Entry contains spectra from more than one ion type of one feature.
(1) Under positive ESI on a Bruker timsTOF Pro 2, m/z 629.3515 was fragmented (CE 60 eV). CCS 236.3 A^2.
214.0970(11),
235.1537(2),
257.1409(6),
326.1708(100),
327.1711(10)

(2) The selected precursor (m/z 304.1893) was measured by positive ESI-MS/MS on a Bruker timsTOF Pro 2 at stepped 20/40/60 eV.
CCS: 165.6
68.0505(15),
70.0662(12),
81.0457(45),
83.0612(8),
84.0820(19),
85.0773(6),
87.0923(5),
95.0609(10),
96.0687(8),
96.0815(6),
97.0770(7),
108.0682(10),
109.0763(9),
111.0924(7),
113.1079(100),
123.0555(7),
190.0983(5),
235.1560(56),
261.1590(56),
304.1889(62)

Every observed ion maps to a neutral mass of 303.1811 from 629.3515 as [2M+Na]+, 303.1820 from 304.1893 as [M+H]+.
- Which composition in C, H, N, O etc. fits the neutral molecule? C14H21N7O
- Identify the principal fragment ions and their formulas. from the [2M+Na]+ precursor, 326.1708 C14H21N7NaO+
- Best-matching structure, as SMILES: CN(C)C1CN(C(=O)CCc2cn[nH]c2)CC1n1ccnn1
